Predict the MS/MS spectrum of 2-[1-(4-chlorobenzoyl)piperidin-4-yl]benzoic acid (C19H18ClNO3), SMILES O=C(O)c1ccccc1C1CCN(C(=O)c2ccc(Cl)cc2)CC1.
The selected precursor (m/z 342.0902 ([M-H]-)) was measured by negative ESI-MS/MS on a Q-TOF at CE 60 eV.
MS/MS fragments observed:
over 30%: 111.0010. 5 to 30%: 94.0299, 107.0395, 117.0337, 117.0710, 119.0513, 153.0112, 158.0979.
Collision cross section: 186.9
